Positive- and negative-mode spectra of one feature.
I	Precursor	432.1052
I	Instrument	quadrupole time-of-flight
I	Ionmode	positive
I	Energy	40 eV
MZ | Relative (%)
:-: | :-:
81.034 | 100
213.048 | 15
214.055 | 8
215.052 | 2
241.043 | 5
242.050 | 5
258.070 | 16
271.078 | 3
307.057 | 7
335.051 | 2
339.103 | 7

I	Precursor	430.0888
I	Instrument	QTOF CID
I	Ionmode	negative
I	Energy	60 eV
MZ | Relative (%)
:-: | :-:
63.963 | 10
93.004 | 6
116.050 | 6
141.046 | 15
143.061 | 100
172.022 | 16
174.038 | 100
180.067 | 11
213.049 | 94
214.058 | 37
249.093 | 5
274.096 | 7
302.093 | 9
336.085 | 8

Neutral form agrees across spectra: 431.0979 from 432.1052 as [M+H]+, 431.0961 from 430.0888 as [M-H]-.
formula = C20H21N3O4S2
fragments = from the [M+H]+ precursor, 307.057 C14H15N2O2S2+, 258.070 C13H12N3OS+, 241.043 C13H9N2OS+, 213.048 C12H9N2S+, 81.034 C5H5O+
smiles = CCS(=O)(=O)N1CCc2cc(-c3csc(CC(=O)NCc4ccco4)n3)ccc21
